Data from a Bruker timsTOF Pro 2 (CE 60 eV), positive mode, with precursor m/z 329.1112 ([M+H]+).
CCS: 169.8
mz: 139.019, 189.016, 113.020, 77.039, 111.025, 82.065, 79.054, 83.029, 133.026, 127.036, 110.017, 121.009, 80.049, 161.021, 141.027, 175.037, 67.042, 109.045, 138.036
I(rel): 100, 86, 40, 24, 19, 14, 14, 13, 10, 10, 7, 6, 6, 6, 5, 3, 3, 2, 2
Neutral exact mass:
328.1035
Formula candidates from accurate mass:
C8H15F3N8OS (-0.7 ppm), C15H15F3N2O3 (+1.4 ppm), C11H22FN2O4PS (+5.3 ppm); 70 CHNOPSFCl formulas within 10 ppm
Q: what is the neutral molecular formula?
C15H15F3N2O3
Candidate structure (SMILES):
O=C1CC2CCC(CN1)N2C(=O)c1cc(OC(F)F)ccc1F
